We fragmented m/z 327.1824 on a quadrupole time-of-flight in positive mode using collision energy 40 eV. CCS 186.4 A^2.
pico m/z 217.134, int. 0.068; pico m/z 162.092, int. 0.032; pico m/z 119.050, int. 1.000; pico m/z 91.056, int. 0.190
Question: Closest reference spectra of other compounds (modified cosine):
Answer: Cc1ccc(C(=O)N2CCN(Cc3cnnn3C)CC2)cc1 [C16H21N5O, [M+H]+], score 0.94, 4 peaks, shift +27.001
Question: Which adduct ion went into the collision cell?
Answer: [M+H]+
Question: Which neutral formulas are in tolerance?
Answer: C15H23FN4O3 (-0.9 ppm), C16H27N2O3P (-2.5 ppm), C18H22N4O2 (+2.6 ppm), C15H23F5N2 (-9.2 ppm); 33 CHNOPSFCl formulas within 10 ppm
Question: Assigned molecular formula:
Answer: C18H22N4O2
Question: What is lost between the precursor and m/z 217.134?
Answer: C5H6N2O
Question: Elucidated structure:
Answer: c1(C)ccc(C(=O)N2CCN(Cc3nc(C4CC4)no3)CC2)cc1
